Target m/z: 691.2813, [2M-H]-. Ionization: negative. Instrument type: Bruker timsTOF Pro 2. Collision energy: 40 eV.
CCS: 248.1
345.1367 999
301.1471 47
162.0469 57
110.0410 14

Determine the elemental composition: C17H19FN4O3
Which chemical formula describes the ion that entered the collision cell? C34H37F2N8O6-
Formula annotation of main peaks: 345.1367 C17H18FN4O3-; 301.1471 C16H18FN4O-; 162.0469 C8H5FN3-
Assigned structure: O=C(O)CCC1CCCCN1C(=O)c1cnn(-c2ccc(F)cc2)n1
